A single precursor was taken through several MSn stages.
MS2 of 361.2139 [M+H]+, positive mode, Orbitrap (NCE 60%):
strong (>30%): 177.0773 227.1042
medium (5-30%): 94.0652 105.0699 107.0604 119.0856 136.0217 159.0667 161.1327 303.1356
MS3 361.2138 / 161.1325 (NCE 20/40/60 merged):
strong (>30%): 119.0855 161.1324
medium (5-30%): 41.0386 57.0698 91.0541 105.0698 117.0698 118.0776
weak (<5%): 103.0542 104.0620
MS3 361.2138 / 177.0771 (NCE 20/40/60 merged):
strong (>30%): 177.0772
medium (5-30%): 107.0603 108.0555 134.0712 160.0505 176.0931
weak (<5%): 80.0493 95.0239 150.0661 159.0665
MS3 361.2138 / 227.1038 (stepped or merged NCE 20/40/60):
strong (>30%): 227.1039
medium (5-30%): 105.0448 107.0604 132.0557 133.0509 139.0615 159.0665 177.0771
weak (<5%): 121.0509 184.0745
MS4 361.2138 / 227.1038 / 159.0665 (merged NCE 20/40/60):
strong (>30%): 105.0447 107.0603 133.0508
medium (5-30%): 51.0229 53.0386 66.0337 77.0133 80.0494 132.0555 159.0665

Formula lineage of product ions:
C21H25N6+, minus C9H8N6 gives C12H17+
C21H25N6+, minus C10H14 gives C11H11N6+
Question: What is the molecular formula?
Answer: C21H24N6
Question: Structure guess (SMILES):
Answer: CC(C)Cc1ccc(C(C)c2nc3nccc(-c4ccnn4C)n3n2)cc1
